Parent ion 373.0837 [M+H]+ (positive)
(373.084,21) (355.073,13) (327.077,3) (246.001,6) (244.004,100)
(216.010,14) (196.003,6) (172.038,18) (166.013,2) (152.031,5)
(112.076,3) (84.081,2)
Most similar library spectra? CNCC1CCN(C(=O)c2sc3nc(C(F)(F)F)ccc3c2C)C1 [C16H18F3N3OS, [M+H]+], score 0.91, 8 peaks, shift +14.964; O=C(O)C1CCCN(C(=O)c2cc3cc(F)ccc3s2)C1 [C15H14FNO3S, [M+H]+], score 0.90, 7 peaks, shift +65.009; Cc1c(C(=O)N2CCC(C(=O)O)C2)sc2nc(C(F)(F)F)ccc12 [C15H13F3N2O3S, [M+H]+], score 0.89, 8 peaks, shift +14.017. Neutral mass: 372.0755. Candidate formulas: C16H15F3N2O3S (+2.4 ppm), C17H8F4N6 (+4.7 ppm), C14H19ClF2O7 (-6.2 ppm), C12H18ClFN2O8 (+7.7 ppm); 167 CHNOPSFCl formulas within 10 ppm. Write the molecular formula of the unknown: C16H15F3N2O3S. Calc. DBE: 9. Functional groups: carboxylic acid; amide; pyridine; piperidine; thiophene; trifluoromethyl. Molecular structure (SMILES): Cc1c(C(=O)N2CCCC(C(=O)O)C2)sc2nc(C(F)(F)F)ccc12. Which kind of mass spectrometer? Bruker timsTOF Pro 2. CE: 20/40/60 eV combined. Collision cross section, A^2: 181.3.
